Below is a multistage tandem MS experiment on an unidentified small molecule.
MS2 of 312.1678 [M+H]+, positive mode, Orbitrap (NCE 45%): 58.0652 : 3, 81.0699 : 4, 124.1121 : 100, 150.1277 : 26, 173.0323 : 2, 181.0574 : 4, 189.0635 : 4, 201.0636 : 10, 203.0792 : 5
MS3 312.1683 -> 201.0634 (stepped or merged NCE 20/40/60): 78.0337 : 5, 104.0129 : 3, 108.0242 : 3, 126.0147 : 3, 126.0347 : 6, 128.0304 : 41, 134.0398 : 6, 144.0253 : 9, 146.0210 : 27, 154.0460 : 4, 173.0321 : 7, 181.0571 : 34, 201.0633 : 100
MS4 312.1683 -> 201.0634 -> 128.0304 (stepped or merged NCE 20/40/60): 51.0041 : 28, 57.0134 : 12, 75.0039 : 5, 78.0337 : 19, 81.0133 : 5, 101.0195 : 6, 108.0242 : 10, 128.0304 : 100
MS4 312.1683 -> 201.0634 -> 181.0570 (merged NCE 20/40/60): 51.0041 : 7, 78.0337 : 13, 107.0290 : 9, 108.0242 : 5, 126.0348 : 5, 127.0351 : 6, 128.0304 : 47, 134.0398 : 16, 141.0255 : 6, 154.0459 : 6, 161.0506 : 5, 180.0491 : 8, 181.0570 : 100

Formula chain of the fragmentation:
C16H21F3N3+ -(C7H13N)-> C9H8F3N2+ -(C3H4FN)-> C6H4F2N+
C16H21F3N3+ -(C7H13N)-> C9H8F3N2+ -(FH)-> C9H7F2N2+
Question: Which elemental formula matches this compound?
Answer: C16H20F3N3
Question: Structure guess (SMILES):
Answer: FC(F)(F)c1cccnc1N1CC(N2CC3CCCC3C2)C1
